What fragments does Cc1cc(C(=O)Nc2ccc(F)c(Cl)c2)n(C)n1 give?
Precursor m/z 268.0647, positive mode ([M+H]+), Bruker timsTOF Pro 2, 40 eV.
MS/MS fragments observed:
| ProductMz | RelativeIntensity |
| ----- | ----- |
| 268.0670 | 3 |
| 236.0393 | 6 |
| 171.9967 | 6 |
| 144.0020 | 100 |
| 128.9909 | 6 |
| 123.0562 | 45 |
| 116.9915 | 16 |
| 109.0339 | 13 |
| 97.0774 | 46 |
Ion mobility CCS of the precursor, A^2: 163.8
